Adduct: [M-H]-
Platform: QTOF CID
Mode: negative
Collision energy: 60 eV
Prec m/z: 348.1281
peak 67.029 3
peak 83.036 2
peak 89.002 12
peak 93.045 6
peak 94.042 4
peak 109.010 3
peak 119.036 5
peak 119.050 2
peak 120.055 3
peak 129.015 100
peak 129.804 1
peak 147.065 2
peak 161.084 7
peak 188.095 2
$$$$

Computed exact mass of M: 349.1350. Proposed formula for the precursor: C16H16F2N5O2-. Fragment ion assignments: 161.084 C8H9N4-, 119.036 C5H3N4-, 109.010 C6H2FO-, 89.002 C6HO-. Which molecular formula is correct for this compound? C16H17F2N5O2. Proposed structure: c1(F)cc(OCC(O)CNc2cc(CC)nc3ncnn23)ccc1F.
